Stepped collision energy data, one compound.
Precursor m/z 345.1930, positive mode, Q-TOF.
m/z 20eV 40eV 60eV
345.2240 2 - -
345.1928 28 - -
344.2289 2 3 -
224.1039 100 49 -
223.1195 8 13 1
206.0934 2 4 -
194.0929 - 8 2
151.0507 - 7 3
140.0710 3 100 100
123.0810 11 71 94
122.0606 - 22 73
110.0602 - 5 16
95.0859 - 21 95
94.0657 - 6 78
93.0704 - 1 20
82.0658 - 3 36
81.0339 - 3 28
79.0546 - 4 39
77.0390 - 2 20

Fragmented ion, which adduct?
[M+H]+
Dominant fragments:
223.1195 C10H15N4O2+, 123.0810 C8H11O+, 122.0606 C7H8NO+, 110.0602 C6H8NO+, 95.0859 C7H11+, 94.0657 C6H8N+, 93.0704 C7H9+, 82.0658 C5H8N+
Assigned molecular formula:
C18H24N4O3
Structure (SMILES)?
Cc1noc(C2CC(=O)N(C3CN(C(=O)C=C4CCCCC4)C3)C2)n1
